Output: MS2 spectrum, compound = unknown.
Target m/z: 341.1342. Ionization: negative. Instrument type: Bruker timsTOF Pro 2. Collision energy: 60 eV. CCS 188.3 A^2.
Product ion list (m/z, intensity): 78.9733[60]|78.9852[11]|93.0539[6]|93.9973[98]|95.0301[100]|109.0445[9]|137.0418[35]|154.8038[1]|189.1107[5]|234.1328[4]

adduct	[M-H]-
formula	C16H23FN2O3S
smiles	CS(=O)(=O)NCCC(=O)NC(c1ccc(F)cc1)C1CCCC1
